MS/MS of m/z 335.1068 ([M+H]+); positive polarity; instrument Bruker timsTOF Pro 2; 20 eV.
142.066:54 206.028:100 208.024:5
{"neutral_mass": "334.0987", "candidate_formulas": "C12H21ClF2O6 (+0.2 ppm), C16H18N2O4S (+2.4 ppm), C14H20FO6P (+4.1 ppm), C15H21F2O2PS (+8.2 ppm); 89 CHNOPSFCl formulas within 10 ppm", "formula": "C16H18N2O4S", "fragments": "206.028 C10H8NO2S+, 142.066 C10H8N+", "groups": "carboxylic acid; sulfonamide; benzene ring; pyridine; pyrrolidine", "smiles": "CC1(C(=O)O)CCCN1S(=O)(=O)Cc1cccc2cccnc12", "name": "2-methyl-1-[(quinolin-8-yl)methanesulfonyl]pyrrolidine-2-carboxylic acid"}
